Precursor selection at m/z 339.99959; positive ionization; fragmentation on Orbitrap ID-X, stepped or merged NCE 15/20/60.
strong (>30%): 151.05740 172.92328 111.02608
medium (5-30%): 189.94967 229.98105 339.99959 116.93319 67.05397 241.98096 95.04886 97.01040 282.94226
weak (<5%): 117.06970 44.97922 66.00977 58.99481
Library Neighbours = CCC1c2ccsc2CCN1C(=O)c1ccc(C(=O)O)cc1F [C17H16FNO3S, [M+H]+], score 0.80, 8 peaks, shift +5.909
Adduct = [M+H]+
Formula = C14H14BrNO2S
Fragments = 241.98096 C9H9BrNO2+, 229.98105 C8H9BrNO2+, 189.94967 C5H5BrNO2+, 172.92328 C5H2BrO2+, 151.05740 C9H11S+, 116.93319 C3H2Br+, 111.02608 C6H7S+, 67.05397 C5H7+
Smiles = O=C(c1ccc(Br)o1)N(CCc1cccs1)C1CC1
